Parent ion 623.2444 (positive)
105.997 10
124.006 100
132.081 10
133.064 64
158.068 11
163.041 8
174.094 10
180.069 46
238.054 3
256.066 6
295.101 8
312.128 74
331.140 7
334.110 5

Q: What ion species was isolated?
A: [2M+H]+
Q: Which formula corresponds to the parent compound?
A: C15H21NO4S
Q: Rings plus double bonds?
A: 6
Q: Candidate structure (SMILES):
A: CC(C)(C)S(=O)(=O)CC(=O)NC1c2ccccc2CC1O
Q: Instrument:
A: Bruker timsTOF Pro 2
Q: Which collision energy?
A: 40 eV
Q: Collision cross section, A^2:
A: 236.4
